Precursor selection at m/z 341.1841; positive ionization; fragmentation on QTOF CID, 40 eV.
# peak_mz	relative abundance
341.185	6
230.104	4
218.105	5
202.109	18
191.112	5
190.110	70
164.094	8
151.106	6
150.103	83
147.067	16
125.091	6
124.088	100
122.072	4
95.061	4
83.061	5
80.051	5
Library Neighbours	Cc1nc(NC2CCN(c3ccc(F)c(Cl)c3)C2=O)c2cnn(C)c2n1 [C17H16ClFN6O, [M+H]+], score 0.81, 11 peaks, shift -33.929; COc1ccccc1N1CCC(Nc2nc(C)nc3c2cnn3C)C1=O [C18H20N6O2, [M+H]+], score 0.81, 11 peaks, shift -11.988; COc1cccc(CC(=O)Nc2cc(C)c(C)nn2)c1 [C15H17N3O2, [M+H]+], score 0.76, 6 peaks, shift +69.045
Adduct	[M+H]+
Formula	C16H20N8O
Fragments	218.105 C10H12N5O+, 202.109 C10H12N5+, 190.110 C9H12N5+, 164.094 C7H10N5+, 150.103 C8H12N3+, 147.067 C7H7N4+, 124.088 C6H10N3+, 83.061 C4H7N2+
Smiles	Cc1cc(N2CCC(Nc3nc(C)nc4c3cnn4C)C2=O)n(C)n1
